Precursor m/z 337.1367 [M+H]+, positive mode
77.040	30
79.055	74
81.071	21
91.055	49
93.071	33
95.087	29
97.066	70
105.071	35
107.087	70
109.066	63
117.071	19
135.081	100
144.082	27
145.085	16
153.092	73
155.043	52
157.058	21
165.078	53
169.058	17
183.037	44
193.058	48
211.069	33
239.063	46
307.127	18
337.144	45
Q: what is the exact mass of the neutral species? 336.1285
Proposed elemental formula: C17H18F2N2O3
Assign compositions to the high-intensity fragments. 239.063 C11H9F2N2O2+; 211.069 C10H9F2N2O+; 193.058 C10H7F2N2+; 183.037 C8H5F2N2O+; 165.078 C9H11NO2+; 155.043 C7H5F2N2+; 97.066 C6H9O+; 95.087 C7H11+
Suggested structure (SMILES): O=C1CN(C(=O)C2CC2C2CCOCC2)c2cc(F)c(F)cc2N1
Instrument: Bruker timsTOF Pro 2
Collision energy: stepped 20/40/60 eV
Collision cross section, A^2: 174.1
